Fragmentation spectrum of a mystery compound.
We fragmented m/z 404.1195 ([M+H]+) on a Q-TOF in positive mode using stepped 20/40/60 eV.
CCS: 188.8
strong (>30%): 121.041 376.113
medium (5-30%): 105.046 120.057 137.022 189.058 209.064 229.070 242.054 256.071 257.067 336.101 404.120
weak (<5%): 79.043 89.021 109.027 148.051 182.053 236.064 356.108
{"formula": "C16H12F3N9O", "smiles": "FC(F)(F)C1(c2nc(-c3ccncc3)no2)CCN(c2nccn3nnnc23)C1"}
